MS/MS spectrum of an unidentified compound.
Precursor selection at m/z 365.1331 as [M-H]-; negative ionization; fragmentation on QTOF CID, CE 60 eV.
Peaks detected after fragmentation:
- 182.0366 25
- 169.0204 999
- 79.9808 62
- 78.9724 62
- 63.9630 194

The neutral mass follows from [M-H]- as 365.1331 + 1.0073 = 366.1404 Da.
Accurate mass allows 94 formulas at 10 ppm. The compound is C21H22N2O2S (+0.5 ppm, 12 rings plus double bonds).
How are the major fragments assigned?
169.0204 C7H7NO2S-, loss of C14H14N
79.9808 H2NO2S-, loss of C21H19N
78.9724 HNO2S-, loss of C21H20N
63.9630 O2S-, loss of C21H21N2
Putative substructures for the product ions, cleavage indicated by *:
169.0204 *Cc1ccc(S(N)(=O)=O)cc1
79.9808 *S(N)(=O)=O
78.9724 *S(N)(=O)=O
On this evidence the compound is 4-{2-[(diphenylmethyl)amino]ethyl}benzene-1-sulfonamide (C21H22N2O2S), SMILES c1ccccc1C(NCCc1ccc(S(N)(=O)=O)cc1)c1ccccc1.
